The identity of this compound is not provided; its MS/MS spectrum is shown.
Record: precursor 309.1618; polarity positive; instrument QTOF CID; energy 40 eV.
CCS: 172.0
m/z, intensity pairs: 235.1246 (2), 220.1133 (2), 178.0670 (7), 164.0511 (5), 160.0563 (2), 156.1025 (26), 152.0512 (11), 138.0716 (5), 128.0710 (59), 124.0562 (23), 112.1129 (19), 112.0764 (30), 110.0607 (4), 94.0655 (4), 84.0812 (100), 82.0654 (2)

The [M+H]+ assignment implies a neutral mass of 309.1618 - 1.0073 = 308.1545 Da.
Against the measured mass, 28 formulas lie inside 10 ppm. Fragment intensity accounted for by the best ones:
C16H21FN2O3 +2.9 ppm, 93%
C10H22FN6O2P +6.3 ppm, 85%
C9H18F2N8O2 +7.9 ppm, 88%
C11H24N4O4S +8.8 ppm, 86%
The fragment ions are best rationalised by C16H21FN2O3 (delta +2.9 ppm, RDBE 7).
The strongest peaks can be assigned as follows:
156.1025 C8H14NO2+, loss of C8H8FNO
128.0710 C6H10NO2+, loss of C10H12FNO
124.0562 C7H7FN+, loss of C9H15NO3
112.0764 C6H10NO+, loss of C10H12FNO2
84.0812 C5H10N+, loss of C11H12FNO3; tetrahydropyridinium (piperidine type)
Substructure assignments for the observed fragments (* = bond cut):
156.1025 *C1CCCN(C(=O)OCC)C1
124.0562 *Nc1ccc(C)c(F)c1
84.0812 *C1CCCN(*)C1
Pretty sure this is ethyl 3-[(3-fluoro-4-methylphenyl)carbamoyl]piperidine-1-carboxylate, C16H21FN2O3, SMILES CCOC(=O)N1CCCC(C(=O)Nc2ccc(C)c(F)c2)C1.
Stereochemistry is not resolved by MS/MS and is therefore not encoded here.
